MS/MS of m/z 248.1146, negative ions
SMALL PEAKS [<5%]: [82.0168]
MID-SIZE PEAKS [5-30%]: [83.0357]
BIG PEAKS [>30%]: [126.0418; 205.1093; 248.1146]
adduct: [M-H]-
formula: C11H15N5O2
fragments: 205.1093 C10H13N4O-, 126.0418 C3H4N5O-, 83.0357 C2H3N4-
smiles: [nH]1nnc(NC(=O)CC2=CCCCC2)c1C(N)=O
instrument: Bruker timsTOF Pro 2
collision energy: 20/40/60 eV combined
ccs: 168.7
